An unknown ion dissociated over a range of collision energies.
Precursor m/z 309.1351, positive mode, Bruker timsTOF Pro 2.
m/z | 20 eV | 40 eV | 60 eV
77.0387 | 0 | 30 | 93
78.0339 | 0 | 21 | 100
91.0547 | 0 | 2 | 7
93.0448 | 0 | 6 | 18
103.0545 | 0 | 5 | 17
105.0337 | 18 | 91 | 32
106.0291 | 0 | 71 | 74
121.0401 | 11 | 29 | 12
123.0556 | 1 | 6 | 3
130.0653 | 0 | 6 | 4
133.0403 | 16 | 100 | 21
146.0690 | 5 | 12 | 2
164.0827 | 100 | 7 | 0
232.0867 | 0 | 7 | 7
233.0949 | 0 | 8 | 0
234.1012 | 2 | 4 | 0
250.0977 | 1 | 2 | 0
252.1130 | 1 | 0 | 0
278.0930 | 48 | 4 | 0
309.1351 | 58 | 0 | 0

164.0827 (C8H10N3O+) is most intense at low collision energy but is overtaken by 78.0339 (C5H4N+) at high collision energy.
Adduct	[M+H]+
Formula	C17H16N4O2
Smiles	CNC(=O)c1cccnc1NCc1cc(-c2ccccc2)on1
